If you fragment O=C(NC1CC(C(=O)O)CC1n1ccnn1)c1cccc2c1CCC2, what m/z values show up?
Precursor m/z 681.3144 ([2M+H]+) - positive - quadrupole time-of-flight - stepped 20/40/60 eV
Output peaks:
s [30-100%]: 145.065,341.162 | m [5-30%]: 313.156 | w [0-5%]: 117.071,179.093
